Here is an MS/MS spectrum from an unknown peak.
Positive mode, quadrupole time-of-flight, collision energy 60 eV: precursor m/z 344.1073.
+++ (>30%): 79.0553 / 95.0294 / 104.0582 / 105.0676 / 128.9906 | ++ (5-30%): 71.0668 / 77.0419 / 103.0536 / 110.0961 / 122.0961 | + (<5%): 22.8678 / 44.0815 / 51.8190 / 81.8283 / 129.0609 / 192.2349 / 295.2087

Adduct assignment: [M+H]+
Calculated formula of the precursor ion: C16H20ClFNO4+
Note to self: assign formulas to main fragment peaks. 128.9906 C6H3ClF+, 122.0961 C8H12N+, 110.0961 C7H12N+, 103.0536 C8H7+, 95.0294 C6H4F+
Determine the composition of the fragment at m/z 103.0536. C8H7+
Write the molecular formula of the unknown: C16H19ClFNO4
Output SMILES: O=C(COc1ccc(Cl)c(F)c1)NC1CC(O)C12CCOCC2
